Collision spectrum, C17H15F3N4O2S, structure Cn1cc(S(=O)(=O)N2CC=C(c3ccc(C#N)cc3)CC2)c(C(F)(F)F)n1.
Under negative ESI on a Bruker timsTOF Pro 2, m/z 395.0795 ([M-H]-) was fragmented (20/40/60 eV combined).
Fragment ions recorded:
intense at m/z 149.033 [C5H4F3N2-] 212.995 [C5H4F3N2O2S-] 395.078 [C17H14F3N4O2S-].
moderate at m/z 109.020 [C5H2FN2-].
faint at m/z 134.010 68.996 [CF3-] 106.002 109.025.
Ion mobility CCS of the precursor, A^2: 181.6
